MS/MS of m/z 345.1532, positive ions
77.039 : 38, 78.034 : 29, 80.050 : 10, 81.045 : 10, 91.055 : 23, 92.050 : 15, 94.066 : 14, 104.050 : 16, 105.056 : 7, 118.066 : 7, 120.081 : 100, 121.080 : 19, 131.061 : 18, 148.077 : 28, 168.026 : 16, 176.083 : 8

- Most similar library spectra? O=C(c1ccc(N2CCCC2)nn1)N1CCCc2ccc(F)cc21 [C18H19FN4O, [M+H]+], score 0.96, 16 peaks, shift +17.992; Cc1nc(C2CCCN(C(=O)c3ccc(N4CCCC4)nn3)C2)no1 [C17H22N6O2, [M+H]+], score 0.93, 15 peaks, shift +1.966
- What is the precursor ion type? [M+H]+
- Calculate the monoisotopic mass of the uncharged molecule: 344.1449
- Formulas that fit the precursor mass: C18H18F2N4O (+3.1 ppm), C8H16F4N10O (+4.2 ppm), C21H17FN4 (+6.4 ppm), C15H22F2N4OS (-6.7 ppm), C13H27ClFN2O3P (+8.0 ppm); 62 CHNOPSFCl formulas within 10 ppm
- Top-ranked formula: C18H18F2N4O
- Major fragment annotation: 176.083 C9H10N3O+, 168.026 C8H4F2NO+, 91.055 C7H7+, 81.045 C4H5N2+, 77.039 C6H5+
- Substructure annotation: amide, benzene ring, pyrrolidine, aryl fluoride
- Enter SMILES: O=C(c1ccc(N2CCCC2)nn1)N1CCCc2cc(F)c(F)cc21
- MS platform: Bruker timsTOF Pro 2
- Energy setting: 60 eV
- Collision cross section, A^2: 180.7
